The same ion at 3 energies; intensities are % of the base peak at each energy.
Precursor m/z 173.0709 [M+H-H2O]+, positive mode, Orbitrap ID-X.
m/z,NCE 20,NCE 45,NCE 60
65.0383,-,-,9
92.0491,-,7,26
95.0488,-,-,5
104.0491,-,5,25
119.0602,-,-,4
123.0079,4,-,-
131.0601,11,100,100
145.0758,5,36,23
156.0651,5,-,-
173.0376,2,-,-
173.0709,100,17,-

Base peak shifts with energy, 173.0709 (C10H9N2O+) first, then 131.0601 (C8H7N2+) at the top of the ramp.
Proposed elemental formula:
C10H10N2O2
Is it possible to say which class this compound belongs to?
Organoheterocyclic compounds > Benzimidazoles
What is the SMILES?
OC(=O)CCc1nc2ccccc2[nH]1
Identity:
Procodazole
